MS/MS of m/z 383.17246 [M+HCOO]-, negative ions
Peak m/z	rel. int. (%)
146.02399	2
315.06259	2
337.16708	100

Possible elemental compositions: C19H22N4O2 (-0.1 ppm), C15H27FO7 (+0.5 ppm), C19H30OS2 (+1.3 ppm), C18H26O6 (+3.9 ppm), C12H19FN10O (+4.5 ppm); 20 CHNOPSFCl formulas within 5 ppm
Give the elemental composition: C19H22N4O2
Label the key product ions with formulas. 337.16708 C19H21N4O2-
Which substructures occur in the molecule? amide, benzene ring, imidazole
Tentative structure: Cc1nc2ccc(NC(=O)CC3(n4cccc4)CCOCC3)cc2[nH]1
Which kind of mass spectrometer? Orbitrap ID-X
Collision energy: NCE 20
